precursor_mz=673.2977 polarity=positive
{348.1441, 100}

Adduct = [2M+Na]+
Formula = C17H19N5O2
Fragments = 348.1441 C17H19N5NaO2+
Instrument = Bruker timsTOF Pro 2
Collision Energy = stepped 20/40/60 eV
Ccs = 246.0
